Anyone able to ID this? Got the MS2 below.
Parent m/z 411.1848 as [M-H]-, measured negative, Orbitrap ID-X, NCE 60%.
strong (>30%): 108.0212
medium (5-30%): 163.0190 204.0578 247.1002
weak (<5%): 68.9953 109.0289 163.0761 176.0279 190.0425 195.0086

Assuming [M-H]-, what neutral mass results? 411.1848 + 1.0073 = 412.1921 Da.
Taking C24H29ClN2O2 from the 54 candidates at 5 ppm (+0.8 ppm error, RDBE 11).
What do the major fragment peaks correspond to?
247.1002 C14H16ClN2-, loss of C10H12O2
204.0578 C12H11ClN-, loss of C12H17NO2
163.0761 C10H11O2-, loss of C14H17ClN2
Bond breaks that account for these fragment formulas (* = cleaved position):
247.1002 *CCNC(C)(C)Cc1c[nH]c2ccc(Cl)cc12
204.0578 *C(C)(C)Cc1c[nH]c2ccc(Cl)cc12
163.0761 *Oc1ccccc1OCC1CC1
Identified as CC(C)(Cc1c[nH]c2ccc(Cl)cc12)NCCOc1ccccc1OCC1CC1 (molecular formula C24H29ClN2O2).
